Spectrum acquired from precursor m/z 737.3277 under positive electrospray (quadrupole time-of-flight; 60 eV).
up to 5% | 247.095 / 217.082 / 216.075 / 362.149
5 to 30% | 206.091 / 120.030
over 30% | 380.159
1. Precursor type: [2M+Na]+
2. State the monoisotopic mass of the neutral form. 357.1689
3. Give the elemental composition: C19H23N3O4
4. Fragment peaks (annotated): 380.159 C19H23N3NaO4+, 216.075 C9H11N3NaO2+, 206.091 C8H13N3NaO2+
5. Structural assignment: COC1CC(c2nnc(C)o2)N(C(=O)COc2ccc3c(c2)CCC3)C1
